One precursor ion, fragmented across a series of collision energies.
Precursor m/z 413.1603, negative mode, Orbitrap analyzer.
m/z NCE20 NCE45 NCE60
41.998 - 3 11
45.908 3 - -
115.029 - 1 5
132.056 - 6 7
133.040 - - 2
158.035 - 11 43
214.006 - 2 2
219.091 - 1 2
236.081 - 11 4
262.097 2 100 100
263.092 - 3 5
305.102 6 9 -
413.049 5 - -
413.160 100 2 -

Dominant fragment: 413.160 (C24H21N4O3-) at low energy, 262.097 (C16H12N3O-) at high energy.
- What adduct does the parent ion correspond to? [M-H]-
- Formula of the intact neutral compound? C24H22N4O3
- SMILES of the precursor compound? CC(NC(=O)OCc1ccccc1)c1ccc(C(=O)Nc2ccnc3[nH]ccc23)cc1
